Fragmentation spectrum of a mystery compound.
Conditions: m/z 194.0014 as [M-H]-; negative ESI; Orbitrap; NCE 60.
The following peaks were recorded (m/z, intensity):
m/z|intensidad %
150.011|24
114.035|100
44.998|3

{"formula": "C9H6ClNO2", "name": "5-Chloroindole-2-carboxylic acid", "smiles": "O=C(O)c1cc2cc(Cl)ccc2[nH]1"}
